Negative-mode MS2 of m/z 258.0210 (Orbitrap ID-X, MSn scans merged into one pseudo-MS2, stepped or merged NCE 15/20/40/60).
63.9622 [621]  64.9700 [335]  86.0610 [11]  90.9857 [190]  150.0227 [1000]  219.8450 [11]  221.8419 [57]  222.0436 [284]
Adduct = [M+Cl]-
Candidate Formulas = C7H13NO5S (+0.7 ppm), C9H10N3O2P (+2.4 ppm), C6H11FN3O3P (-2.7 ppm), C7H11ClFN3O2 (-3.5 ppm); 7 CHNOPSFCl formulas within 5 ppm
Formula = C7H13NO5S
Fragments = 222.0436 C7H12NO5S-; 150.0227 C4H8NO3S-; 90.9857 C2H3O2S-; 64.9700 HO2S-; 63.9622 O2S-
Smiles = O=C(O)CCS(=O)(=O)N1CCOCC1
